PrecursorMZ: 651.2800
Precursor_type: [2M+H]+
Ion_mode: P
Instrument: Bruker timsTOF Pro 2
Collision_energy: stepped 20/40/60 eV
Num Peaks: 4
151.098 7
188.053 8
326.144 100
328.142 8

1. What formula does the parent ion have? C34H39N10S2+
2. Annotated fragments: 326.144 C17H20N5S+; 188.053 C11H10NS+; 151.098 C7H11N4+
3. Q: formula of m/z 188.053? C11H10NS+
4. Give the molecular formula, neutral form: C17H19N5S
5. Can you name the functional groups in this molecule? tertiary amine, benzene ring, thiazole
6. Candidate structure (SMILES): Cc1nc(-c2ccccc2)sc1CN1CCn2c(C)nnc2C1
7. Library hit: 4-methyl-5-({3-methyl-5H,6H,7H,8H-[1,2,4]triazolo[4,3-a]pyrazin-7-yl}methyl)-2-phenyl-1,3-thiazole
